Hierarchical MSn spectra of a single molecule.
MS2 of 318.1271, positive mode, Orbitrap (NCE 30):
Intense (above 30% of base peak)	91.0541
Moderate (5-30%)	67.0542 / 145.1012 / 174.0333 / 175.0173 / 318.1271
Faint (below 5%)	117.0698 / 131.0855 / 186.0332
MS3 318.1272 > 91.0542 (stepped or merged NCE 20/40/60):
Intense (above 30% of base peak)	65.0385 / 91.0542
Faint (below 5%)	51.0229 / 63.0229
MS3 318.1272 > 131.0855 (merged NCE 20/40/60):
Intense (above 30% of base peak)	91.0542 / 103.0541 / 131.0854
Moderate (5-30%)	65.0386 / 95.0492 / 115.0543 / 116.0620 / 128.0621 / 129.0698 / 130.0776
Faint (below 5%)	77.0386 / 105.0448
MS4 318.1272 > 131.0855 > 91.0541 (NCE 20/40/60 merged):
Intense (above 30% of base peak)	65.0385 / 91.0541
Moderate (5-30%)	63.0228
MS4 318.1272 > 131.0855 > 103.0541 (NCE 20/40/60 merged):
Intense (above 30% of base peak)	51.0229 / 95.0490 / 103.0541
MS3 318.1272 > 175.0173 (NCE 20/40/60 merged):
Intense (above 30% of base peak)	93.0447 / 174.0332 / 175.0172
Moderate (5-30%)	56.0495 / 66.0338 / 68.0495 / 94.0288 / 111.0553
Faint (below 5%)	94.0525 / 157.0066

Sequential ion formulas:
C16H20N3O2S+ -(C9H13N3O2S)-> C7H7+
C16H20N3O2S+ -(C6H9N3O2S)-> C10H11+ -(C3H4)-> C7H7+
C16H20N3O2S+ -(C6H9N3O2S)-> C10H11+ -(C2H4)-> C8H7+
Precursor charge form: [M+H]+
What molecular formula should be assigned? C16H19N3O2S
Which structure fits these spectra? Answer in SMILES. NS(=O)(=O)c1cccnc1NCC1(c2ccccc2)CCC1
What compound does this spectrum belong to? 2-{[(1-phenylcyclobutyl)methyl]amino}pyridine-3-sulfonamide
